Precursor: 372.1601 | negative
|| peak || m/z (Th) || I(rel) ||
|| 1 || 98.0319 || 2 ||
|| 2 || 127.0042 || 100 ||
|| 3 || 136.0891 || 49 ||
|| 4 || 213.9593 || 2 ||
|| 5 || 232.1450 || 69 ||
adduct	[M-H]-
formula	C19H24ClN5O
smiles	c1(N2CCCC(c3n[nH]cc3NC(=O)C3CCCC3)C2)ccncc1Cl
instrument	Bruker timsTOF Pro 2
collision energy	40 eV
ccs	214.7
